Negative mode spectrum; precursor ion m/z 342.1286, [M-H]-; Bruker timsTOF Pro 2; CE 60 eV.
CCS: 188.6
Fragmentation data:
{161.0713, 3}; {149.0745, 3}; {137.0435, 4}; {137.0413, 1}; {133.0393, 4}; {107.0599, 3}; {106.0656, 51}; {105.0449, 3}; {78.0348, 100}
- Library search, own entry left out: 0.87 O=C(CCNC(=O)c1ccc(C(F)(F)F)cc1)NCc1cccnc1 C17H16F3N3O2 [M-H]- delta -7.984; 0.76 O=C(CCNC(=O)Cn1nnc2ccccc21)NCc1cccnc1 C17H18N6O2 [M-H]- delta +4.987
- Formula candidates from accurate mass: C14H24ClF2NO4 (-0.9 ppm), C18H21N3O2S (+1.2 ppm), C13H22ClN7S (+3.7 ppm); 58 CHNOPSFCl formulas within 10 ppm
- Give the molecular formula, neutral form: C18H21N3O2S
- How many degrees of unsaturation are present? 10
- Write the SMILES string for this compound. Cc1ccc(C2CC2C(=O)NCCC(=O)NCc2cccnc2)s1
